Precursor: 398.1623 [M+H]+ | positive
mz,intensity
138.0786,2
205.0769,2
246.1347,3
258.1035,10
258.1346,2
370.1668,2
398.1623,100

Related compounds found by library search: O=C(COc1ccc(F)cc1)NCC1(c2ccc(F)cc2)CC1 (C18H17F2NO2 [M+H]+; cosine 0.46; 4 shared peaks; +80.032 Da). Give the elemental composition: C20H20FN5O3. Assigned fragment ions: 258.1035 C14H13FN3O+. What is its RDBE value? 13. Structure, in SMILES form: Cc1[nH]c(-n2nc(C3CC3)cc2NC(=O)COc2ccccc2F)nc(=O)c1C. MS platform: Orbitrap ID-X. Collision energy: 20% (normalized).
